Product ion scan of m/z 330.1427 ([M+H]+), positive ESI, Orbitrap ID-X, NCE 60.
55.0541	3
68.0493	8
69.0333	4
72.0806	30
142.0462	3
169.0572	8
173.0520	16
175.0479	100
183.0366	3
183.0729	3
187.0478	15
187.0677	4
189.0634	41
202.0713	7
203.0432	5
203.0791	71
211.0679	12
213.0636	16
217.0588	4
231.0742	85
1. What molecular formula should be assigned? C15H18F3N3O2
2. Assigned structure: O=C(C1CN(c2cccc(C(F)(F)F)n2)CCO1)N1CCCC1
